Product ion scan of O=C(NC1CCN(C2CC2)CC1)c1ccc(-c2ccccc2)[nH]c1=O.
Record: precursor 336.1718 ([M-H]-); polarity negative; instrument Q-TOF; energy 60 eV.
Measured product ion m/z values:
• mz[170.0611] = 1.00 (C11H8NO-)
• mz[101.0396] = 0.08
• mz[141.0582] = 0.07 (C10H7N-)
• mz[142.0657] = 0.06 (C10H8N-)
• mz[239.0816] = 0.05 (C14H11N2O2-)
• mz[195.0559] = 0.04 (C12H7N2O-)
• mz[169.0538] = 0.03 (C11H7NO-)
